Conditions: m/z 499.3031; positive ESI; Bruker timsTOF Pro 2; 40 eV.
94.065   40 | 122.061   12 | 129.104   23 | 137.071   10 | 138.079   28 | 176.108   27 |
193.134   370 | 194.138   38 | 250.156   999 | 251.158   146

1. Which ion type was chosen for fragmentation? [2M+H]+
2. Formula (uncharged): C13H19N3O2
3. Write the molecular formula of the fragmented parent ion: C26H39N6O4+
4. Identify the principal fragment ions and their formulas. 250.156 C13H20N3O2+; 193.134 C11H17N2O+; 94.065 C6H8N+
5. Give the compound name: 4-{[(4,4-dimethyl-2-oxopyrrolidin-3-yl)amino]methyl}-1-methyl-1,2-dihydropyridin-2-one
6. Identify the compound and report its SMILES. Cn1ccc(CNC2C(=O)NCC2(C)C)cc1=O
